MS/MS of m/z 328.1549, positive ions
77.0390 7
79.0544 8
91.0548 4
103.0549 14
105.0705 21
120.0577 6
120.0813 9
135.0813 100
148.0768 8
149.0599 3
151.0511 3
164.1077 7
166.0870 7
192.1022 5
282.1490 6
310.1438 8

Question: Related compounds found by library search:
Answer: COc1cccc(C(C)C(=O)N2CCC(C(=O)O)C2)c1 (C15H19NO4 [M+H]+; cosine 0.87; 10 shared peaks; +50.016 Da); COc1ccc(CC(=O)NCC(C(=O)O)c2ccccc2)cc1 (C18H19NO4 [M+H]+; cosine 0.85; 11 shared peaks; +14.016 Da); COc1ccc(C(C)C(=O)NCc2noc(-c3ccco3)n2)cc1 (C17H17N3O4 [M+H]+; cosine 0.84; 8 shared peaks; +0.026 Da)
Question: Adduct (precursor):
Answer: [M+H]+
Question: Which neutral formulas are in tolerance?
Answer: C14H24F3NO2S (-1.1 ppm), C19H21NO4 (+1.7 ppm), C15H17N7O2 (+9.9 ppm); 39 CHNOPSFCl formulas within 10 ppm
Question: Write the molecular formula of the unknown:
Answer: C19H21NO4
Question: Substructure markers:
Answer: 77.0390 = phenyl
Question: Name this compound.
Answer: 3-[2-(4-methoxyphenyl)propanamido]-2-phenylpropanoic acid
Question: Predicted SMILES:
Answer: COc1ccc(C(C)C(=O)NCC(C(=O)O)c2ccccc2)cc1
Question: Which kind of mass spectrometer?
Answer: Bruker timsTOF Pro 2
Question: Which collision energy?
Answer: 20/40/60 eV combined
Question: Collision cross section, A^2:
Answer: 173.9
